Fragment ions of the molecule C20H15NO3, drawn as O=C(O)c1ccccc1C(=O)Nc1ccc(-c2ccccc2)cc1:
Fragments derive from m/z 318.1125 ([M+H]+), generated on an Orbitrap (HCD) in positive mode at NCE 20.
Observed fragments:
149.0232 (54, C8H5O3+), 170.0965 (100, C12H12N+), 300.1031 (7, C20H14NO2+)
